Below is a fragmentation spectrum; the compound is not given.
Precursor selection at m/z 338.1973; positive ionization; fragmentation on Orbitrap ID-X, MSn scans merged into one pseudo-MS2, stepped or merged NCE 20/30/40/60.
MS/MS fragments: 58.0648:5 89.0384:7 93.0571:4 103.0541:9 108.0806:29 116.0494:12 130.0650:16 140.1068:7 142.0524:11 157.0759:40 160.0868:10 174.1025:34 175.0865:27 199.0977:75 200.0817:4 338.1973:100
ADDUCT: [M+H]+
FORMULA: C19H23N5O
SMILES: Cc1nc(Nc2nc(=O)cc(CCC(C)C)[nH]2)nc2c(C)cccc12
